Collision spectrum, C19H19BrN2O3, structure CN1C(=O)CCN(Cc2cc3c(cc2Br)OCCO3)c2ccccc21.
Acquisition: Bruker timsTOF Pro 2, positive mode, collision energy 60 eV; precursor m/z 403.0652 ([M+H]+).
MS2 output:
MAJOR (above 30% of base peak): m/z 154.9496 [C6H4Br+], 200.9550 [C7H6BrO2+], 226.9707 [C9H8BrO2+]
MODERATE (5-30%): m/z 75.0237 [C6H3+], 76.0316 [C6H4+], 91.0548 [C7H7+], 92.0626 [C7H8+], 120.0574 [C8H8O+], 170.9811 [C7H8Br+], 182.9449 [C7H4BrO+], 198.9758 [C8H8BrO+], 208.9603 [C9H6BrO+]
MINOR (below 5%): m/z 74.0162 [C6H2+], 94.0422, 102.0470 [C8H6+], 122.0366
